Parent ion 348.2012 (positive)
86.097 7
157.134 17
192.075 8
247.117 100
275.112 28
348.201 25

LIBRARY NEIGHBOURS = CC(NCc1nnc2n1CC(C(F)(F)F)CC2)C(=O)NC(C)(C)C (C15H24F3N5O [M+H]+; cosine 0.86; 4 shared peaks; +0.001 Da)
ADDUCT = [M+H]+
FORMULA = C15H24F3N5O
FRAGMENTS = 275.112 C11H14F3N4O+, 247.117 C10H14F3N4+, 157.134 C8H17N2O+
GROUPS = amide, secondary amine, trifluoromethyl
SMILES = CCN(CC)C(=O)C(C)NCc1nnc2n1CC(C(F)(F)F)CC2
INSTRUMENT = Bruker timsTOF Pro 2
COLLISION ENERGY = 20 eV
CCS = 179.0
